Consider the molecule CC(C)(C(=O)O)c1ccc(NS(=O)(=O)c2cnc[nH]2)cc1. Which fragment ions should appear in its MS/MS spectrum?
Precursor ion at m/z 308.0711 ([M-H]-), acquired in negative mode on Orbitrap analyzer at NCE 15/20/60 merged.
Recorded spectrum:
strong (>30%): 67.0296 130.9918
medium (5-30%): 264.0810 308.0710
